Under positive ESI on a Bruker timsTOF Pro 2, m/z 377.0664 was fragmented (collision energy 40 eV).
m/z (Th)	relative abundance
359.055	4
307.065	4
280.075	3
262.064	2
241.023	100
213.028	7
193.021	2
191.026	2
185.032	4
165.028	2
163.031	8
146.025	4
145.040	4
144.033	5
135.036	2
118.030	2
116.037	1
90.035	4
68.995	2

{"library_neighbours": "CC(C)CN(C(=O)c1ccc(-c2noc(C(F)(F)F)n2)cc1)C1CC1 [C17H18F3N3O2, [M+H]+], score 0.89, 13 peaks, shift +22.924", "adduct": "[M+H]+", "candidate_formulas": "C8H17ClF4N4O4S (-1.0 ppm), C17H8F4N4O2 (+2.1 ppm), C9H18ClF4N2O5P (+3.5 ppm), C11H18F2N2O6S2 (+4.5 ppm), C14H9FN6O6 (+6.3 ppm); 181 CHNOPSFCl formulas within 10 ppm", "formula": "C17H8F4N4O2", "fragments": "359.055 C17H7F4N4O+, 307.065 C16H8FN4O2+, 241.023 C10H4F3N2O2+, 185.032 C8H4F3N2+, 145.040 C8H5N2O+", "smiles": "N(C(=O)c1ccc(-c2noc(C(F)(F)F)n2)cc1)c1cccc(F)c1C#N", "name": "N-(2-cyano-3-fluorophenyl)-4-[5-(trifluoromethyl)-1,2,4-oxadiazol-3-yl]benzamide"}
